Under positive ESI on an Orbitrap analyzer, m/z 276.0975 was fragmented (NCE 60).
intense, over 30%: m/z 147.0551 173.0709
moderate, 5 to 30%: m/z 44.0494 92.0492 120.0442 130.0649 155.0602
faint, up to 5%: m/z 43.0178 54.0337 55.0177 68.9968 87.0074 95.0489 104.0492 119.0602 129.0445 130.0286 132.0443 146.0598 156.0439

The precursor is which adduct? [M+H]+. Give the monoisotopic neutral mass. 275.0906. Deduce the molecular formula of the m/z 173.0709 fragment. C10H9N2O+. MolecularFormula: C13H13N3O4. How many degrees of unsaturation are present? 9. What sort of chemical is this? Diazanaphthalenes / Benzodiazines. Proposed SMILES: CC(NC(=O)CC(=O)O)c1nc(=O)c2ccccc2[nH]1.
